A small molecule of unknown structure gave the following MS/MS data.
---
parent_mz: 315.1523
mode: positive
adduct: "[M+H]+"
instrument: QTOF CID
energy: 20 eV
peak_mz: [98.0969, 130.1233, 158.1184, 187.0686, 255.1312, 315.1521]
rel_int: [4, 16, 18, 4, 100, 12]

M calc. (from [M+H]+): 315.1523 - 1.0073 = 314.1450 Da
Formula: C15H20F2N2O3, +2.6 ppm, RDBE 6 (one of 39 candidates at 10 ppm).
Main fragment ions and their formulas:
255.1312 C13H17F2N2O+, loss of C2H4O2
187.0686 C8H9F2N2O+, loss of C7H12O2
158.1184 C8H16NO2+, loss of C7H5F2NO
130.1233 C7H16NO+, loss of C8H5F2NO2
98.0969 C6H12N+, loss of C9H9F2NO3
Likely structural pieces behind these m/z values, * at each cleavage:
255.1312 *C(NCC(=O)Nc1ccc(F)cc1F)C(C)(C)C
187.0686 *NCC(=O)Nc1ccc(F)cc1F
158.1184 *CNC(C(=O)OC)C(C)(C)C
98.0969 *CNC(*)C(C)(C)C
With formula C15H20F2N2O3, the structure that explains the spectrum is O(C)C(=O)C(NCC(=O)Nc1ccc(F)cc1F)C(C)(C)C.
